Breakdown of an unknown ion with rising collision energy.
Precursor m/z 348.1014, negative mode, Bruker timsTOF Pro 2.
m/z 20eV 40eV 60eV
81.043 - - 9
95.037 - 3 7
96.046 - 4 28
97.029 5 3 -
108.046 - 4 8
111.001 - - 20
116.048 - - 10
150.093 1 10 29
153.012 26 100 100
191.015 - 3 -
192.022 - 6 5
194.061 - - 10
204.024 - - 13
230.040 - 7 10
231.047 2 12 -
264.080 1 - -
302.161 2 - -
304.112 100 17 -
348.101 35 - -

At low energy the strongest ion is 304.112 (C17H19ClNO2-), but at high energy 153.012 (C8H6ClO-) outgrows it.
adduct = [M-H]-
fragments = 304.112 C17H19ClNO2-, 230.040 C13H9ClNO-, 153.012 C8H6ClO-, 150.093 C9H12NO-, 111.001 C6H4Cl-, 96.046 C5H6NO-
formula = C18H20ClNO4
smiles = CC1(C)COC(c2cccc(Cl)c2)CN1Cc1ccc(C(=O)O)o1
